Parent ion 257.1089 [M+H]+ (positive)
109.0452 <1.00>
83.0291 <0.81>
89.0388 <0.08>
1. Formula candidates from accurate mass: C15H13FN2O (+1.7 ppm), C15H16N2S (-7.0 ppm), C11H22Cl2O2 (+7.6 ppm), C10H22ClO3P (+8.3 ppm); 20 CHNOPSFCl formulas within 10 ppm
2. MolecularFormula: C15H13FN2O
3. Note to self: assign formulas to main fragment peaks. 109.0452 C7H6F+, 89.0388 C7H5+
4. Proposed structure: Cc1cc(C)n(Cc2cccc(F)c2)c(=O)c1C#N
5. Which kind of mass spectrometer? Bruker timsTOF Pro 2
6. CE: 60 eV
7. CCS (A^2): 157.0
